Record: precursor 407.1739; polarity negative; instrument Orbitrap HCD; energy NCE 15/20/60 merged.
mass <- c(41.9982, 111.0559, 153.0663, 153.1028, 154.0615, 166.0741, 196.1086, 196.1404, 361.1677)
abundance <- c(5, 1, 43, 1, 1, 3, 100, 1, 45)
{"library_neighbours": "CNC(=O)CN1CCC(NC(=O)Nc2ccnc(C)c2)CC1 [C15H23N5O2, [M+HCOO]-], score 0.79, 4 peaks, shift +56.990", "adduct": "[M+HCOO]-", "candidate_formulas": "C18H23FN4O3 (+0.8 ppm), C11H23FN10OS (-1.1 ppm), C13H26F4N4OS (-1.8 ppm), C10H27FN6O5S (+2.6 ppm), C12H24FN8O2P (+3.6 ppm); 29 CHNOPSFCl formulas within 5 ppm", "formula": "C18H23FN4O3", "fragments": "361.1677 C18H22FN4O3-, 196.1086 C9H14N3O2-, 153.0663 C7H9N2O2-, 41.9982 CNO-", "diagnostic_ions": "41.9982 = cyanate", "smiles": "CCc1ccc(NC(=O)N2CCC3(C2)NC(=O)N(C(C)C)C3=O)cc1F"}
